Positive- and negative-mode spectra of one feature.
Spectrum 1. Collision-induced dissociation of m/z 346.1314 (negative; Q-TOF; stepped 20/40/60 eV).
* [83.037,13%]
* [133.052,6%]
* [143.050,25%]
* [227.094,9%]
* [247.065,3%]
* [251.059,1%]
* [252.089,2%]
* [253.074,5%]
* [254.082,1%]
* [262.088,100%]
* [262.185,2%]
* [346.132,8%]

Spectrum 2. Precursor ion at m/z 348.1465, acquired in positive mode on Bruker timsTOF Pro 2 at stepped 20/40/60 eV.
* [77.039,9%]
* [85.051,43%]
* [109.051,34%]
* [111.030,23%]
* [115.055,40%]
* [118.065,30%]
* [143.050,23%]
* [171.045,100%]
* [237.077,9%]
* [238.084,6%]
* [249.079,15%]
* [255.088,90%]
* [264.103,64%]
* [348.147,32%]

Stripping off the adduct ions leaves 347.1387 from 346.1314 as [M-H]-, 347.1392 from 348.1465 as [M+H]+.
- Which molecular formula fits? C19H17N5O2
- MS2 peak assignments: from the [M+H]+ precursor, 264.103 C17H14NO2+; 255.088 C13H11N4O2+; 171.045 C11H7O2+; 115.055 C9H7+; 85.051 C2H5N4+
- Suggested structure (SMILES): CC1=C(C(=O)Nc2ccccc2)C(c2cccc(O)c2)n2ncnc2N1
